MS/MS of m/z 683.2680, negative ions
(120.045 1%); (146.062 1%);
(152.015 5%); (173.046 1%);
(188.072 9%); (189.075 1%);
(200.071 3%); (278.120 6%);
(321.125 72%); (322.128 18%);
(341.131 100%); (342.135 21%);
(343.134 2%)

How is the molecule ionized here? [2M-H]-. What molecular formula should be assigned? C19H19FN2O3. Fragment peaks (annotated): 341.131 C19H18FN2O3-; 188.072 C11H10NO2-; 152.015 C7H3FNO2-. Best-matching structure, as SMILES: O=C(Nc1ccc(O)cc1F)C1CCCN(C(=O)c2ccccc2)C1. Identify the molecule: 1-benzoyl-N-(2-fluoro-4-hydroxyphenyl)piperidine-3-carboxamide. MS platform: Bruker timsTOF Pro 2. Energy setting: 60 eV. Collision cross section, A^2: 250.7.
